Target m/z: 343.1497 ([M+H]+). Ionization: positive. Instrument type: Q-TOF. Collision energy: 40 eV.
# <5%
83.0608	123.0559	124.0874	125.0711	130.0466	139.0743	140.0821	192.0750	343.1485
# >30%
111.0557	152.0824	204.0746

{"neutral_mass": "342.1416", "precursor_ion": "C14H18F3N6O+", "fragments": "204.0746 C8H9F3N3+; 152.0824 C7H10N3O+; 111.0557 C5H7N2O+", "formula": "C14H17F3N6O", "rdbe": "8", "groups": "aniline nitrogen; trifluoromethyl", "smiles": "CN(Cc1nnc2n1CC(C(F)(F)F)CC2)c1nccn(C)c1=O"}
